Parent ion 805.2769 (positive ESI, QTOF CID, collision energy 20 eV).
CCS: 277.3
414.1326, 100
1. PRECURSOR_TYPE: [2M+Na]+
2. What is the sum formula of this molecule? C23H21NO5
